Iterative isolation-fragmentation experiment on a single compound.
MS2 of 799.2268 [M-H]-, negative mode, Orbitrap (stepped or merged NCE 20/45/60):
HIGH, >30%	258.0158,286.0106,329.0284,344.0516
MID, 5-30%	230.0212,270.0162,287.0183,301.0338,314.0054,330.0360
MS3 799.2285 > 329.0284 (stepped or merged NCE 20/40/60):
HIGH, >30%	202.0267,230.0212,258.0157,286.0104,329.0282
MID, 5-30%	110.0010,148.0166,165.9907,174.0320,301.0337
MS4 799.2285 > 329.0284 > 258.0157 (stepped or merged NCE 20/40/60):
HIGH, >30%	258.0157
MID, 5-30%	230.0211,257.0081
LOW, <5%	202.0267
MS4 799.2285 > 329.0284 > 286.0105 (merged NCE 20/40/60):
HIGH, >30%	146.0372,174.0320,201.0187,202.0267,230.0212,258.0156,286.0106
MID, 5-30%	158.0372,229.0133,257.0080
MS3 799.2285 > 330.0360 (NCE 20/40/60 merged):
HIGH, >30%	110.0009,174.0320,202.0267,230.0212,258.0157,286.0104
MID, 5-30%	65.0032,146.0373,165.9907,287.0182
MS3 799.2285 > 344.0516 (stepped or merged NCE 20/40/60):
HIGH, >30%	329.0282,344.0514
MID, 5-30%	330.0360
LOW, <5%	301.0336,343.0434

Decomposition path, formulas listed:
C35H43O21- -(C19H34O13)-> C16H9O8- -(C2H3O)-> C14H6O7-
C35H43O21- -(C19H33O13)-> C16H10O8-
C35H43O21- -(C18H31O13)-> C17H12O8-
{"formula": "C35H44O21", "class": "Flavonoids / Flavonoid glycosides", "smiles": "COc1cc(-c2oc3cc(O)c(OC)c(O)c3c(=O)c2OC2OC(COC3OC(C)C(O)C(O)C3O)C(O)C(O)C2OC2OC(C)C(O)C(O)C2O)ccc1O"}
